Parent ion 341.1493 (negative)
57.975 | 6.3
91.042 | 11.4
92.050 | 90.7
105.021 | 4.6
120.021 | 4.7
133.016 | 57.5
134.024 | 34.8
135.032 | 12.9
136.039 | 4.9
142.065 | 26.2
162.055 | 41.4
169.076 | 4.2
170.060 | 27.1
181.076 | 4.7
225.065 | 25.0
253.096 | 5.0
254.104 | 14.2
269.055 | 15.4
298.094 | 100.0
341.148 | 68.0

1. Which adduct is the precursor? [M-H]-
2. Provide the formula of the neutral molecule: C19H22N2O4
3. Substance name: 2-((2E)-2-((3-ethoxy-4-propan-2-yloxyphenyl)methylidene)hydrazinyl)benzoic acid
4. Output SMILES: CCOc1cc(C=NNc2ccccc2C(=O)O)ccc1OC(C)C
5. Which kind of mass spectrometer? Orbitrap ID-X
6. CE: stepped or merged NCE 20/30/60
